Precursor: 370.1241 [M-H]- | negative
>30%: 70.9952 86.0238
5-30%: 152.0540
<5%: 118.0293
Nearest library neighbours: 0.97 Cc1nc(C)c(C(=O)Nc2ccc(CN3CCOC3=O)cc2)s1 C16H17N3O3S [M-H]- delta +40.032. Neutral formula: C19H21N3O3S. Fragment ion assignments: 152.0540 C8H10NS-; 86.0238 C3H4NO2-. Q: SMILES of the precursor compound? Cc1nc(CC2CC2)sc1C(=O)Nc1ccc(CN2CCOC2=O)cc1. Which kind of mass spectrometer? Bruker timsTOF Pro 2. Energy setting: 40 eV. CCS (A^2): 215.4.
